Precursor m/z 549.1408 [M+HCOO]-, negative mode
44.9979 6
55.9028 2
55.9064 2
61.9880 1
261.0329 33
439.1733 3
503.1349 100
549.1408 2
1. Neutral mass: 504.1443
2. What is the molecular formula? C24H23F3N4O3S
3. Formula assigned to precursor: C25H24F3N4O5S-
4. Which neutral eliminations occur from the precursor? CH2O2 (formic acid from the adduct) to 503.1349
5. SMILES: NC(=O)c1cc(-c2ccc(S(=O)(=O)C3CCC(Nc4ccc(C(F)(F)F)cn4)CC3)cc2)ccn1
6. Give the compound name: CCR6 inhibitor 1
7. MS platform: Orbitrap ID-X
8. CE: 15% (normalized)
